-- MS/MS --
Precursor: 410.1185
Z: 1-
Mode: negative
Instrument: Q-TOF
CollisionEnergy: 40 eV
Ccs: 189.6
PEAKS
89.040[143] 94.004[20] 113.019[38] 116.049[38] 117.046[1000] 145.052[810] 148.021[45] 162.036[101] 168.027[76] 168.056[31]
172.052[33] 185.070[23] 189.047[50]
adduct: [M-H]-
formula: C19H15F2N7O2
smiles: O=C(Cc1noc(Cn2nnc(-c3ccccc3)n2)n1)NCc1ccc(F)cc1F
name: N-[(2,4-difluorophenyl)methyl]-2-{5-[(5-phenyl-2H-1,2,3,4-tetrazol-2-yl)methyl]-1,2,4-oxadiazol-3-yl}acetamide
